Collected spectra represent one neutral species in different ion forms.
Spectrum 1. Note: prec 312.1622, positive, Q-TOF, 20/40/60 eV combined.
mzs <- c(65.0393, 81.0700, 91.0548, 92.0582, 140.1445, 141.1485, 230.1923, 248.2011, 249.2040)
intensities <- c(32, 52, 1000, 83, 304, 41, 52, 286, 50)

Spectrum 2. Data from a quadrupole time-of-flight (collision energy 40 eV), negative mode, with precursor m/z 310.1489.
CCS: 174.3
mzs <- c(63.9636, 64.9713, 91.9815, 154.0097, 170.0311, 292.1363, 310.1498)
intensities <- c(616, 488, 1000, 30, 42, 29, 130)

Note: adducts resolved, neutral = 311.1549 from 312.1622 as [M+H]+; 311.1562 from 310.1489 as [M-H]-.
Question: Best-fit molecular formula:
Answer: C16H25NO3S
Question: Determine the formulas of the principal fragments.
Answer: from the [M+H]+ precursor, 140.1445 C9H18N+; 91.0548 C7H7+; 81.0700 C6H9+; 65.0393 C5H5+
Question: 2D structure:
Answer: C(NS(=O)(=O)Cc1ccccc1)C1(CCO)CCCCC1
